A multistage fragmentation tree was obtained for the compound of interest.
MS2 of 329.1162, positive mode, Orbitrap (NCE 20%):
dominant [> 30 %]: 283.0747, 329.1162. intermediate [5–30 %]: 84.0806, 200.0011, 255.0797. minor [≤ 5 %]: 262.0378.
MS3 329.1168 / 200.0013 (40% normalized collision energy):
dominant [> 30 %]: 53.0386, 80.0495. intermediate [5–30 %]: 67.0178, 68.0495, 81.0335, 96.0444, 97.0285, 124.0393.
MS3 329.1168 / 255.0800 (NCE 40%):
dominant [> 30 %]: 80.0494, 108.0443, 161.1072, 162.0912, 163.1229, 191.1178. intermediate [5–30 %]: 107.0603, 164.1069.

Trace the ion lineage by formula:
C14H21N2O5S+, minus C7H15NO gives C7H6NO4S+
C14H21N2O5S+, minus C3H6O2 gives C11H15N2O3S+
{"adduct": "[M+H]+", "formula": "C14H20N2O5S", "smiles": "CCOC(=O)Cn1cc(S(=O)(=O)N2CCCCC2)ccc1=O", "name": "ETHYL 2-[2-OXO-5-(PIPERIDINE-1-SULFONYL)-1,2-DIHYDROPYRIDIN-1-YL]ACETATE"}
